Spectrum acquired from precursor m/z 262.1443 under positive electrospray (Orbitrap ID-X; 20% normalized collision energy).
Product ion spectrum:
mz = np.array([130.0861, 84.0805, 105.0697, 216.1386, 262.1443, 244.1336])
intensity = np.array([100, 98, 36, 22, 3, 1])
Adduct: [M+H]+
Formula: C15H19NO3
Groups: carboxylic acid, amide, benzene ring
Smiles: O=C(O)C1(NC(=O)Cc2cccc(C)c2)CCCC1
